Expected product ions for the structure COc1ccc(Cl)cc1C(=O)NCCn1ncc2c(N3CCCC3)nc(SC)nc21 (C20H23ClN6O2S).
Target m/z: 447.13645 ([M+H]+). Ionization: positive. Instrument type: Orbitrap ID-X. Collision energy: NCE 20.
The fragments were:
169.00507 3
212.04727 3
236.09650 13
262.11212 3
447.13611 100
